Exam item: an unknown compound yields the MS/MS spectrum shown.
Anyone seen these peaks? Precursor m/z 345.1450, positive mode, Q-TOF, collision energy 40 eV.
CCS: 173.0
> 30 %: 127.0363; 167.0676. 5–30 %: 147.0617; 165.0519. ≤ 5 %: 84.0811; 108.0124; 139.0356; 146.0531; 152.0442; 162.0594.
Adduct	[M+H]+
Formula	C16H22F2N2O2S
Groups	secondary amine; sulfonamide; benzene ring; piperidine; aryl fluoride
Smiles	CS(=O)(=O)N1CCC(NC(c2cc(F)ccc2F)C2CC2)CC1
